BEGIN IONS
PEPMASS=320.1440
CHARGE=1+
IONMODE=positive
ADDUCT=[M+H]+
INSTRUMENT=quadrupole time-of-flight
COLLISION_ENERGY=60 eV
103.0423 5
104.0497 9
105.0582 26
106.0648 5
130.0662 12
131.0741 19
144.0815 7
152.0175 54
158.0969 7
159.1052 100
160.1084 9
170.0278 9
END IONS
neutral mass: 319.1354
formula: C16H21N3O2S
groups: aniline nitrogen; benzene ring; piperidine; imidazole
smiles: CCS(=O)(=O)c1ccc(N2CCC(n3ccnc3)CC2)cc1
